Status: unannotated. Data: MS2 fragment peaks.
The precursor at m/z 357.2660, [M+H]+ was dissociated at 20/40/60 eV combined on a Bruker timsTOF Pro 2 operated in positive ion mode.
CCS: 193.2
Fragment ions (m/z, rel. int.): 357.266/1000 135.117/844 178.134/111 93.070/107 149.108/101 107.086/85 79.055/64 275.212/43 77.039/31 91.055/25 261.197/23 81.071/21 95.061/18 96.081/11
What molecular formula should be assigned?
C21H32N4O
Can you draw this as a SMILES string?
Cn1nccc1C1CCCCN1CC(=O)NC1C2CC3CC(C2)CC1C3
